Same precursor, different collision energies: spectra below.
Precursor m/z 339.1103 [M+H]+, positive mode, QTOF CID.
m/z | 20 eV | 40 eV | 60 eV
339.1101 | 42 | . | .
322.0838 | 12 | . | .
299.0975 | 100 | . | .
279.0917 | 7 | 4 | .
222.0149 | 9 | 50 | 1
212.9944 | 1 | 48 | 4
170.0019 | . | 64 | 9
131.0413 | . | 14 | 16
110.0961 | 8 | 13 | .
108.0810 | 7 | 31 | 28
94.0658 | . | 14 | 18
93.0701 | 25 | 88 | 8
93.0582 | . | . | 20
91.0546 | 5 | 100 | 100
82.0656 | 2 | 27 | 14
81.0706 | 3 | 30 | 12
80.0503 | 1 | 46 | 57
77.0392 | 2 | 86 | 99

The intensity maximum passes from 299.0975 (C12H16FN4O2S+) at low energy to 91.0546 (C7H7+) at high energy.
Q: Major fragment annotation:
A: 322.0838 C12H15F3N3O2S+; 299.0975 C12H16FN4O2S+; 222.0149 C6H6F2N3O2S+; 212.9944 C5H4F3N2O2S+; 170.0019 C5H4N3O2S+; 131.0413 C5H5F2N2+; 110.0961 C7H12N+; 108.0810 C7H10N+
Q: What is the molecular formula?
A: C12H17F3N4O2S
Q: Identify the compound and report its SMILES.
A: Cn1ncc(C(F)(F)F)c1S(=O)(=O)NC1CC(N)C12CCC2
